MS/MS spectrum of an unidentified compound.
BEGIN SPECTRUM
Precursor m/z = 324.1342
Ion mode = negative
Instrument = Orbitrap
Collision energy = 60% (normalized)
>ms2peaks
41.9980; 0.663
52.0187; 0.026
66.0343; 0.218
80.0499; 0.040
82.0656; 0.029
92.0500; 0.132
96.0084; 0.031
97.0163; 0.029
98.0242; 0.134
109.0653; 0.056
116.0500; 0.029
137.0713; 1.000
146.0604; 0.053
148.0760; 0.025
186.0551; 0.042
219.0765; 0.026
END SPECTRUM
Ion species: [M-H]-. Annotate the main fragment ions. 137.0713 C7H9N2O-, 98.0242 C4H4NO2-, 92.0500 C6H6N-, 66.0343 C4H4N-, 41.9980 CNO-. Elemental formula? C18H19N3O3. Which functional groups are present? amide, lactam, benzene ring. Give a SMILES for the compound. O=C(Nc1onc2c1CCCC2)C1CC(=O)N(c2ccccc2)C1.
